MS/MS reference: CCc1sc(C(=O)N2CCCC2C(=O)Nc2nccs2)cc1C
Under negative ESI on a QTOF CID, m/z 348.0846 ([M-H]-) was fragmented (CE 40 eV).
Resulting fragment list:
97.994[5%]
97.997[3%]
99.003[23%]
125.043[6%]
290.097[100%]
348.086[9%]
Ion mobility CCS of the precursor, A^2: 184.3
